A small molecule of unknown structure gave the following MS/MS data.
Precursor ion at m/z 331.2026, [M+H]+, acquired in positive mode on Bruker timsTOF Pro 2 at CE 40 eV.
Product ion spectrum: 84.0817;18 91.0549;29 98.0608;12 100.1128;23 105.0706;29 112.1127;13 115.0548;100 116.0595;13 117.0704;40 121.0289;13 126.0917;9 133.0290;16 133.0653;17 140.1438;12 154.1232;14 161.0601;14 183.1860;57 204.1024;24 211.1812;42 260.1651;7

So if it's [M+H]+, the molecule itself is 331.2026 - 1.0073 = 330.1953 Da.
Filtering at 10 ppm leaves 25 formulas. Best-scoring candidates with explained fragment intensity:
C12H26N8OS +0.9 ppm, 78%
C19H26N2O3 +3.0 ppm, 97%
C17H23FN6 -4.5 ppm, 72%
best_formula=C19H26N2O3 ppm_error=+3.0 rdbe=8
Key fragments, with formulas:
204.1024 C12H14NO2+, loss of C7H13NO
117.0704 C9H9+, loss of C10H18N2O3
115.0548 C9H7+, loss of C10H20N2O3
105.0706 C8H9+, loss of C11H18N2O3
100.1128 C6H14N+, loss of C13H13NO3
91.0549 C7H7+, loss of C12H20N2O3
84.0817 C5H10N+, loss of C14H17NO3
Suggested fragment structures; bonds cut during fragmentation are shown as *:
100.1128 *CCN(*)CC(C)C
84.0817 *CN(*)CC(C)C
Formula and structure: C19H26N2O3; CC(C)CN1CCN(C(=O)c2ccccc2OC2CC2)C(C)C1=O
